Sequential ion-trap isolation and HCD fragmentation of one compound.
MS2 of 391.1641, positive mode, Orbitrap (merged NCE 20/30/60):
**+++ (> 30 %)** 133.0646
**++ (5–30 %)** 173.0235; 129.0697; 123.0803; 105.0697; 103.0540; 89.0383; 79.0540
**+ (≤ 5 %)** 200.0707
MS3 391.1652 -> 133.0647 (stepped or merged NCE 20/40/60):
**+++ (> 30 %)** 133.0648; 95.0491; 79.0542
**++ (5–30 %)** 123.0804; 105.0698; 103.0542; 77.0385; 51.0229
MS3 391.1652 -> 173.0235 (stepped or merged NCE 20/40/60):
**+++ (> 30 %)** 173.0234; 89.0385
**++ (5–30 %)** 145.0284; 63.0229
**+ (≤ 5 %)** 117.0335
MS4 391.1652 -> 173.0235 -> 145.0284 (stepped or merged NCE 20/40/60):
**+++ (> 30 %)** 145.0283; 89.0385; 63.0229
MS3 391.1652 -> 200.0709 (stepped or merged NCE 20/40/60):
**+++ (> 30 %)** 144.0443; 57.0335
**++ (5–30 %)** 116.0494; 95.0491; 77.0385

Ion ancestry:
C23H23N2O4+ -(C14H14N2O3)-> C9H9O+
C23H23N2O4+ -(C13H18N2O)-> C10H5O3+ -(CO)-> C9H5O2+
C23H23N2O4+ -(C11H13NO2)-> C12H10NO2+
ADDUCT: [M+H]+
FORMULA: C23H22N2O4
SMILES: N1(C(=O)c2ccc(CC)cc2)CCN(C(=O)c2coc(=O)c3ccccc23)CC1
